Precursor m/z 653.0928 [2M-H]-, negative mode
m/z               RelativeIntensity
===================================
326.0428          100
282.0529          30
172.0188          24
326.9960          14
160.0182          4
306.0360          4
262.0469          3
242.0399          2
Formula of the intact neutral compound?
C10H12F3N3O4S
Assign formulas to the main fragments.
326.0428 C10H11F3N3O4S-, 282.0529 C9H11F3N3O2S-, 172.0188 C5H6N3O2S-
Identity:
rac-(3R,4R)-1-[(5-methyl-1H-pyrazol-4-yl)sulfonyl]-4-(trifluoromethyl)pyrrolidine-3-carboxylic acid
Best-matching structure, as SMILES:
Cc1[nH]ncc1S(=O)(=O)N1CC(C(=O)O)C(C(F)(F)F)C1
MS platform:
Bruker timsTOF Pro 2
Collision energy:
40 eV
Collision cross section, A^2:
233.1
